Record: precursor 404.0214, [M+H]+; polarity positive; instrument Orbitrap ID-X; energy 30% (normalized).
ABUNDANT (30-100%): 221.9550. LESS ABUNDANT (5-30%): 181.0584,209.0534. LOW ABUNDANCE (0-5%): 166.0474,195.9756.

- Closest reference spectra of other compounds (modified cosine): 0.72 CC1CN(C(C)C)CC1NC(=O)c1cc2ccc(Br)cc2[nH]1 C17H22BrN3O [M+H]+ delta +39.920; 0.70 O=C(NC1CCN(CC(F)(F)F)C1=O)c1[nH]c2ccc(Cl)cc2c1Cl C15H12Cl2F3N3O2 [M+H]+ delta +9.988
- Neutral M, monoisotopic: 403.0143
- Determine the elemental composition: C15H13BrF3N3O2
- formula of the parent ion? C15H14BrF3N3O2+
- Main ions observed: 221.9550 C9H5BrNO+, 209.0534 C7H8F3N2O2+, 181.0584 C6H8F3N2O+
- Resolved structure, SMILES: O=C(NC1CCN(CC(F)(F)F)C1=O)c1[nH]c2ccccc2c1Br
